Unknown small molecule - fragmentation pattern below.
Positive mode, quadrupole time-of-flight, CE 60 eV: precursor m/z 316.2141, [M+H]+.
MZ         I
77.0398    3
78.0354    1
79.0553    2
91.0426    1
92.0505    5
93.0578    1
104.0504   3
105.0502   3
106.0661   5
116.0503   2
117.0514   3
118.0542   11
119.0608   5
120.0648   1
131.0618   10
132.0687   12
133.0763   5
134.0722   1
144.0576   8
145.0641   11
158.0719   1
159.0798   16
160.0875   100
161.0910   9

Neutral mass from [M+H]+: 316.2141 - 1.0073 = 315.2068 Da.
10 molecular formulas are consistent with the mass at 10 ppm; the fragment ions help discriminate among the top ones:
C14H26FN5O2 -0.7 ppm, 27%
C15H30N3O2P -2.3 ppm, 19%
C17H25N5O +2.9 ppm, 92%
C12H25F4N5 +7.0 ppm, 13%
C17H25N5O was retained as the molecular formula: +2.9 ppm, RDBE 8, best fragment agreement.
Peak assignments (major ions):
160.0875 C9H10N3+, loss of C8H16N2O
144.0576 C8H6N3+, loss of C9H20N2O
131.0618 C8H7N2+, loss of C9H19N3O
106.0661 C7H8N+, loss of C10H18N4O
92.0505 C6H6N+, loss of C11H20N4O
Taken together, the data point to [(4-cyclopropylmorpholin-2-yl)methyl]({1,3-dimethyl-1H-pyrazolo[3,4-b]pyridin-5-yl}methyl)amine (C17H25N5O; Cc1nn(C)c2ncc(CNCC3CN(C4CC4)CCO3)cc12).
